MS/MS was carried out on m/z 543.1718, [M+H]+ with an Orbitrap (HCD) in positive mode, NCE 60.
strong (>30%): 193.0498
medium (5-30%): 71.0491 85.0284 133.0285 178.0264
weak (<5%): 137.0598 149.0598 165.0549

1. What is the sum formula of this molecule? C24H30O14
2. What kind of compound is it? Coumarin glycosides
3. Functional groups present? ester, alcohol, methoxy, glycoside, benzene ring
4. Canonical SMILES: OC1C(COC2OC(C)C(O)C(O)C2O)OC(Oc2cc3oc(=O)ccc3cc2OC)C(O)C1OC(C)=O
